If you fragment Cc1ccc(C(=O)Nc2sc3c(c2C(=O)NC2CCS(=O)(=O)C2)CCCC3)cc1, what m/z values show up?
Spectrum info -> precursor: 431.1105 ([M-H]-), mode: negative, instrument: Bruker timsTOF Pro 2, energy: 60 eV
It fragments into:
{"peaks": {"63.962": 12, "78.986": 23, "91.055": 11, "125.043": 16, "133.066": 17, "134.061": 11, "150.002": 43, "150.038": 14, "151.046": 100, "160.077": 50, "178.033": 77, "188.107": 10, "242.064": 27, "267.059": 60, "270.095": 40, "295.090": 62}}
Ion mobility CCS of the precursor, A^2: 206.7
